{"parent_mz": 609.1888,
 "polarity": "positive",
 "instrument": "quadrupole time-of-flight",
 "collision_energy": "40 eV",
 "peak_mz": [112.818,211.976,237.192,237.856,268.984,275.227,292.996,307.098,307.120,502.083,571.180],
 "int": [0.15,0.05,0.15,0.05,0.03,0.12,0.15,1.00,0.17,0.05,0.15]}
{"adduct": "[2M+H]+", "formula": "C12H20N2O3S2", "precursor_ion": "C24H41N4O6S4+"}
